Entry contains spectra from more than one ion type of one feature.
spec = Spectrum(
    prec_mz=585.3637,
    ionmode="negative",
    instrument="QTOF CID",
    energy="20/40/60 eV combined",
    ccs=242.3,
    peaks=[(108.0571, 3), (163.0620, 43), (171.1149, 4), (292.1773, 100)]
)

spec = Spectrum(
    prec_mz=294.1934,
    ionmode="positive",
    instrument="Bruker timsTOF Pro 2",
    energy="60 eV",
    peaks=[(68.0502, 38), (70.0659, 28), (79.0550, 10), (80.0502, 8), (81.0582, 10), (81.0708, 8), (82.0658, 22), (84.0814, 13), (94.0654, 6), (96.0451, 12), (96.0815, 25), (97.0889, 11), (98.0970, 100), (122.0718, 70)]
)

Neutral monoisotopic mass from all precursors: 293.1855 from 585.3637 as [2M-H]-, 293.1861 from 294.1934 as [M+H]+.
Neutral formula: C14H23N5O2
Interpreted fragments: from the [M+H]+ precursor, 122.0718 C6H8N3+, 98.0970 C6H12N+, 96.0815 C6H10N+, 70.0659 C4H8N+, 68.0502 C4H6N+
SMILES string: COC1(C)CCCN(C(=O)NCc2nc(C3CC3)n[nH]2)C1
